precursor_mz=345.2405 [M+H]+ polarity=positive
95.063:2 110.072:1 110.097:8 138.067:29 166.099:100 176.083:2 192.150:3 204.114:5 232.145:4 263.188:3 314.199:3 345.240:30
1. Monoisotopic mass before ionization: 344.2325
2. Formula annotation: C18H28N6O
3. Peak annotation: 166.099 C8H12N3O+, 138.067 C6H8N3O+, 110.097 C7H12N+
4. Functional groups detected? tertiary amine, piperidine, pyrazole
5. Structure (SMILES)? n1cc(OCC)nc(N(C)CC2CCCN(C)C2c2ccnn2C)c1
6. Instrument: Bruker timsTOF Pro 2
7. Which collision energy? 20/40/60 eV combined
8. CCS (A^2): 179.5
